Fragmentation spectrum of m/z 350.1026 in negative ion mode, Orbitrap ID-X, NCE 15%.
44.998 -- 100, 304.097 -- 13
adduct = [M+HCOO]-
formula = C14H16ClN5O
precursor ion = C15H17ClN5O3-
fragments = 304.097 C14H15ClN5O-
smiles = O=C(NCc1ccc(Cl)cc1)N1CC(Cn2ccnn2)C1
